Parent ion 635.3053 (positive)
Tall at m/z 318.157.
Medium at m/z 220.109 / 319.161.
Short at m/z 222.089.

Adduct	[2M+H]+
Formula	C15H19N5O3
Fragments	318.157 C15H20N5O3+; 220.109 C11H14N3O2+
Smiles	Cc1c(C2C(C(=O)NCc3ccno3)CC(=O)N2C)cnn1C
Instrument	Bruker timsTOF Pro 2
Collision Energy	20 eV
Ccs	245.4
